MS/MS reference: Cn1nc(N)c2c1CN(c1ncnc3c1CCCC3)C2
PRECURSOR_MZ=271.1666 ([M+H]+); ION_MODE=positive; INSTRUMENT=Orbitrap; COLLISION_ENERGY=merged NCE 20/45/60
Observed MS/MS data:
54.0338 70
68.0493 34
95.0603 180
105.0446 22
110.0712 22
112.0869 38
122.0712 534
134.0713 24
134.0839 20
135.0916 22
150.1026 378
162.1027 41
172.0870 35
223.0980 46
224.1059 112
225.1137 36
271.1669 999
